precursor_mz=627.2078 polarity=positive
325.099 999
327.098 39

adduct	[2M+Na]+
formula	C16H18N2O2S
instrument	Bruker timsTOF Pro 2
collision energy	stepped 20/40/60 eV
ccs	237.3
